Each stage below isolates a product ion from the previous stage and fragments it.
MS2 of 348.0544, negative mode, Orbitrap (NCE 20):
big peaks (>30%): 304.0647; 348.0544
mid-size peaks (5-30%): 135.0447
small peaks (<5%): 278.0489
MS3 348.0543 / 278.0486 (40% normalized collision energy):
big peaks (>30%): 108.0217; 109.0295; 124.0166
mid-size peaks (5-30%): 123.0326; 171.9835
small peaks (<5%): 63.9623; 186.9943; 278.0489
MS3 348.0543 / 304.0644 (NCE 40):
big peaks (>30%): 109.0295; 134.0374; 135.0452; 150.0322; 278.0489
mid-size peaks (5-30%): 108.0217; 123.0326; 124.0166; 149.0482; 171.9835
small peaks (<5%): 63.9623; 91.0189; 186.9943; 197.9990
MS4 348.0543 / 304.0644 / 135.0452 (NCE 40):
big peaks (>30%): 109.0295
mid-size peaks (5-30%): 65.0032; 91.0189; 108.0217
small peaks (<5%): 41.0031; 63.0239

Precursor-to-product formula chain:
C16H14NO6S-, minus C3H2O2 gives C13H12NO4S-
C16H14NO6S-, minus CO2 gives C15H14NO4S-, minus C7H7NO2S gives C8H7O2-
ADDUCT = [M-H]-
FORMULA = C16H15NO6S
SMILES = O=C(O)c1ccc(CNS(=O)(=O)c2ccc3c(c2)OCCO3)cc1
